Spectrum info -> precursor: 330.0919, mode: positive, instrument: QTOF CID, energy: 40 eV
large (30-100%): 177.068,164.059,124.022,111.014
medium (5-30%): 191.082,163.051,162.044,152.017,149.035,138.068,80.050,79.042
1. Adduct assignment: [M+H]+
2. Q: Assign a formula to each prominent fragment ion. 164.059 C8H8N2O2+; 124.022 C6H6NS+; 111.014 C5H5NS+
3. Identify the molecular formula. C16H15N3O3S
4. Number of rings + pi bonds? 11
5. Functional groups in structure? methoxy, thioether, benzene ring, pyridine
6. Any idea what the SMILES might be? COc1ccc(-c2noc(CSc3ccncc3)n2)cc1OC
7. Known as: 4-({[3-(3,4-dimethoxyphenyl)-1,2,4-oxadiazol-5-yl]methyl}sulfanyl)pyridine
